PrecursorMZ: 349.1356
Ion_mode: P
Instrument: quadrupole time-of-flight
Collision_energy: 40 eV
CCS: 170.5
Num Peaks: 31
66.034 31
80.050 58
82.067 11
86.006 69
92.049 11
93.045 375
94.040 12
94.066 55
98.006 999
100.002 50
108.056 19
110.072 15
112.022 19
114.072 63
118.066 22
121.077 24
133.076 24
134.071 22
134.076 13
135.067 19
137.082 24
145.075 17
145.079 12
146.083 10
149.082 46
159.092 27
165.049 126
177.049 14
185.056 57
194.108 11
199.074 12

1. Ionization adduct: [M+H]+
2. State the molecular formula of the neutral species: C14H17FN8S
3. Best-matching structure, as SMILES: CN(CC1CC(F)CN1Cc1nccs1)c1ccc2nnnn2n1
